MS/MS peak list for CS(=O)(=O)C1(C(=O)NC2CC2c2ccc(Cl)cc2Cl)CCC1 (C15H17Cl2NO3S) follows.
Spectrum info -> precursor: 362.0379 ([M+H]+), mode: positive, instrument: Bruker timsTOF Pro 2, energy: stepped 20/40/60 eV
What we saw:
* 71.050 = 100
* 81.034 = 6 <C5H5O+>
* 99.044 = 14
* 115.055 = 43 <C9H7+>
* 133.032 = 54 <C5H9O2S+>
* 149.016 = 29 <C9H6Cl+>
* 150.023 = 52 <C4H8NO3S+>
* 158.977 = 69 <C7H5Cl2+>
* 161.027 = 35 <C6H9O3S+>
* 178.054 = 5 <C6H12NO3S+>
* 184.992 = 79 <C9H7Cl2+>
* 190.051 = 9
* 202.019 = 5 <C9H10Cl2N+>
* 203.002 = 11
* 264.034 = 8 <C14H12Cl2N+>
* 265.042 = 7
* 282.045 = 35 <C14H14Cl2NO+>
* 283.052 = 21
* 344.028 = 19 <C15H16Cl2NO2S+>
* 362.038 = 48 <C15H18Cl2NO3S+>
